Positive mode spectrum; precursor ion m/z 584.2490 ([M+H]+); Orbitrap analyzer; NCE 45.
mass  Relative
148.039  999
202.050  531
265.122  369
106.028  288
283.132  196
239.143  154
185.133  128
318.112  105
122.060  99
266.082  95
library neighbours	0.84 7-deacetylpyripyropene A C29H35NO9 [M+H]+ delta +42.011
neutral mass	583.2417
candidate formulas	C31H37NO10 (0.0 ppm), C36H39ClNO2P (+1.8 ppm), C32H33N5O6 (-2.3 ppm), C34H35FN3O3P (+2.9 ppm), C25H42ClNO12 (+3.7 ppm); 239 CHNOPSFCl formulas within 5 ppm
formula	C31H37NO10
groups	ester; alcohol; pyridine
smiles	O=C(C)OCC1(C)C(OC(C)=O)CCC2(C)C1CC(OC(C)=O)C1(C)Oc3cc(-c4cccnc4)oc(=O)c3C(O)C21
name	Pyripyropene A
main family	Trichocomaceae
